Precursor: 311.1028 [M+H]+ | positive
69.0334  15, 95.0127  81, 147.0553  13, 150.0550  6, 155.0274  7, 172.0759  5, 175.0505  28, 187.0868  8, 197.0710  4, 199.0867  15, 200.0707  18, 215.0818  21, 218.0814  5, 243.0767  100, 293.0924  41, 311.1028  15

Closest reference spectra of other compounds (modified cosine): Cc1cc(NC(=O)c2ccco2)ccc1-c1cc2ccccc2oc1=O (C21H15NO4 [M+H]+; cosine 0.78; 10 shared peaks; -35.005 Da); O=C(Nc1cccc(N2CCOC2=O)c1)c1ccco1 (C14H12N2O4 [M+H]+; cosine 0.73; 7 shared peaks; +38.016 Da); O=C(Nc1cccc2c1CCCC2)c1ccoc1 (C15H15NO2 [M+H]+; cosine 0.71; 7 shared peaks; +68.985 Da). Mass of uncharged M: 310.0954. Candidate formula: C17H14N2O4. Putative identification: N-[5-(2-furoylamino)-2-methylphenyl]-2-furamide. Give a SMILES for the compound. Cc1ccc(NC(=O)c2ccco2)cc1NC(=O)c1ccco1. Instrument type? Orbitrap ID-X. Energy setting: NCE 30.
